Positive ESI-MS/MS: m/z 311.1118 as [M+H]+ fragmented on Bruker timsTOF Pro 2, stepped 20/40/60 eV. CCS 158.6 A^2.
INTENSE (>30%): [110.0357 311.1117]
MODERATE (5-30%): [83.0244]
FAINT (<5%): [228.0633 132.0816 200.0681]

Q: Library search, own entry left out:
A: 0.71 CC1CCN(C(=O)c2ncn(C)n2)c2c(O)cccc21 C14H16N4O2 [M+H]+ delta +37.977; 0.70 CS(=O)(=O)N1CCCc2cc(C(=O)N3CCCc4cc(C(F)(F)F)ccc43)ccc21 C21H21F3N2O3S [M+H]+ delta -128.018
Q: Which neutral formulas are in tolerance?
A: C14H13F3N4O (+1.2 ppm), C14H16F2N4S (-6.0 ppm), C10H20Cl2N6O (-9.8 ppm); 50 CHNOPSFCl formulas within 10 ppm
Q: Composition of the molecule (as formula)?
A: C14H13F3N4O
Q: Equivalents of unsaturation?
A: 9
Q: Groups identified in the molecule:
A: amide, benzene ring, trifluoromethyl
Q: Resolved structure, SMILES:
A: Cn1cnc(C(=O)N2CCC(C(F)(F)F)c3ccccc32)n1
